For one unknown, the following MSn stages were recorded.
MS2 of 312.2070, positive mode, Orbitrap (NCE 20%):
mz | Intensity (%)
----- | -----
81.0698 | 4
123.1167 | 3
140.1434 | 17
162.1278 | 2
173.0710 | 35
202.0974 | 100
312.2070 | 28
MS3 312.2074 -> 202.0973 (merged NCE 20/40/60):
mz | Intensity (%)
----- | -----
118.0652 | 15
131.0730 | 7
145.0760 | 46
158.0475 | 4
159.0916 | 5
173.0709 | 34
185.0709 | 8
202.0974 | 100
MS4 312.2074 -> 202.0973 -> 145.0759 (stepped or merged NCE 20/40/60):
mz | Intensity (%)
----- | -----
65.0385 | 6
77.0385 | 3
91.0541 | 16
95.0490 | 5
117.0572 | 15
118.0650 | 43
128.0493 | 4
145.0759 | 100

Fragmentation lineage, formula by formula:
C19H26N3O+ -(C8H14)-> C11H12N3O+ -(C2H3NO)-> C9H9N2+
Question: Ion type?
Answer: [M+H]+
Question: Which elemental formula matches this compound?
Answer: C19H25N3O
Question: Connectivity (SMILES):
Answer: Cn1ccc2ccc(NC(=O)N3CC4CCCCCCC43)cc21
